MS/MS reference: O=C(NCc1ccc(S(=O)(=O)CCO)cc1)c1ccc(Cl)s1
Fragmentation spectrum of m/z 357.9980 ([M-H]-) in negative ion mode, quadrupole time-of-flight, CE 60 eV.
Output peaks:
+ (0-5%): 118.066 [C8H8N-], 63.965
++ (5-30%): 165.996 [C7H4NO2S-], 139.994, 118.030, 102.034 [C7H4N-]
+++ (30-100%): 80.981 [C4HS-], 116.958 [C4H2ClS-]
CCS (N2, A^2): 182.4
